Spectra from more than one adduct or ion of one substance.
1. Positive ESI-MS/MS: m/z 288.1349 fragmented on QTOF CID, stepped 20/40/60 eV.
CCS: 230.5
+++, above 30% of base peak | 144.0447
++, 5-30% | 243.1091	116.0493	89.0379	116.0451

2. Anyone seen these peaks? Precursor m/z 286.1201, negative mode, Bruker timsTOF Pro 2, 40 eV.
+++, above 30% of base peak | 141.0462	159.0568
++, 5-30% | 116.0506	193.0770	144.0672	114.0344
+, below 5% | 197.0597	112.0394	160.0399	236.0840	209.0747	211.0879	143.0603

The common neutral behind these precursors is 287.1276 from 288.1349 as [M+H]+, 287.1274 from 286.1201 as [M-H]-.
Question: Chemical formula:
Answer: C15H17N3O3
Question: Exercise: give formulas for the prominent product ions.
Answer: from the [M+H]+ precursor, 144.0447 C9H6NO+; 116.0493 C8H6N+
Question: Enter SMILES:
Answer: N1(C(=O)c2cccc3cc[nH]c23)CC(OC)CC1C(N)=O
